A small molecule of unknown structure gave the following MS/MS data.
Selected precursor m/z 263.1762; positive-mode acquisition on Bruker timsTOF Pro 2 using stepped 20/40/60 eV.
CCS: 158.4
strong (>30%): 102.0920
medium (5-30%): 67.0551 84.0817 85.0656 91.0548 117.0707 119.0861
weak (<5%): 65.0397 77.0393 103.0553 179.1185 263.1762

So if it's [M+H]+, the molecule itself is 263.1762 - 1.0073 = 262.1689 Da.
Candidates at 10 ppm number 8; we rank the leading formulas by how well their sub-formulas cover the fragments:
C15H22N2O2 +3.0 ppm, 100%
C8H19FN8O +8.9 ppm, 90%
C12H23FN2O3 -1.3 ppm, 72%
C12H26N2O2S -9.8 ppm, 71%
C8H22N8S +0.4 ppm, 20%
The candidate C15H22N2O2 wins on explained fragment intensity; error +3.0 ppm, RDBE 6.
Candidate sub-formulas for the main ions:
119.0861 C9H11+, loss of C6H12N2O2
117.0707 C9H9+, loss of C6H14N2O2
102.0920 C5H12NO+, loss of C10H11NO
91.0548 C7H7+, loss of C8H16N2O2; benzyl/tropylium
85.0656 C5H9O+, loss of C10H14N2O
84.0817 C5H10N+, loss of C10H13NO2
67.0551 C5H7+, loss of C10H16N2O2
The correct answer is 3-[1-(hydroxymethyl)cyclobutyl]-1-[2-(2-methylphenyl)ethyl]urea, C15H22N2O2, SMILES Cc1ccccc1CCNC(=O)NC1(CO)CCC1.
